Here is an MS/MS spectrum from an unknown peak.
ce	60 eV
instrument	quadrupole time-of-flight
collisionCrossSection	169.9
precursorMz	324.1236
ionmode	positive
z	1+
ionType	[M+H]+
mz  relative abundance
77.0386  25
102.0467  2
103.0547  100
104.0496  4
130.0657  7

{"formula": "C19H17NO4", "smiles": "c1(OCc2coc(-c3ccccc3)n2)ccc(CC(=O)OC)cc1", "name": "methyl 2-{4-[(2-phenyl-1,3-oxazol-4-yl)methoxy]phenyl}acetate"}
